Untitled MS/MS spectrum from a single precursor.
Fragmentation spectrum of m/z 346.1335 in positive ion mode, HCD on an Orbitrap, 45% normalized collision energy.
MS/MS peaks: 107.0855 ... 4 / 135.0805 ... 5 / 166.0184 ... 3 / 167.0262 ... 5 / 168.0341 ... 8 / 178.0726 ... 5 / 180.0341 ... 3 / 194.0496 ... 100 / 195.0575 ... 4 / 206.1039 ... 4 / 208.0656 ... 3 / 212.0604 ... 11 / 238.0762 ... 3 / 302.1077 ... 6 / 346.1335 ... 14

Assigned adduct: [M+H]+. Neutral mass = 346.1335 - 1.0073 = 345.1262 Da.
Entry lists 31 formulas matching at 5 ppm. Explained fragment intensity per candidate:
C16H19N5O2S +0.8 ppm, 100%
C11H22F2N3O5P -0.8 ppm, 97%
C13H20FN5O3S -2.5 ppm, 100%
C11H20ClN9S +3.3 ppm, 100%
C13H17F2N5O4 +3.9 ppm, 100%
Product-ion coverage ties C16H19N5O2S with C11H20ClN9S; formula assigned as C16H19N5O2S (+0.8 ppm, RDBE 10).
Reading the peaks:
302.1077 C14H16N5OS+, loss of C2H4O
238.0762 C9H12N5OS+, loss of C7H8O
212.0604 C7H10N5OS+, loss of C9H10O
208.0656 C8H10N5S+, loss of C8H10O2
194.0496 C7H8N5S+, loss of C9H12O2
178.0726 C7H8N5O+, loss of C9H12OS
168.0341 C5H6N5S+, loss of C11H14O2
135.0805 C9H11O+, loss of C7H9N5OS
107.0855 C8H11+, loss of C8H9N5O2S
Observed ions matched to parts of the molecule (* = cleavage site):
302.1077 *Sc1nc2c(N)ncnc2n1CCOc1ccc(C)cc1
238.0762 *CCn1c(SCCO)nc2c(N)ncnc21
212.0604 *n1c(SCCO)nc2c(N)ncnc21
178.0726 *OCCn1c(*)nc2c(N)ncnc21
On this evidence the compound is 2-({6-amino-9-[2-(4-methylphenoxy)ethyl]-9H-purin-8-yl}sulfanyl)ethanol (C16H19N5O2S), SMILES c1(SCCO)nc2c(N)ncnc2n1CCOc1ccc(C)cc1.
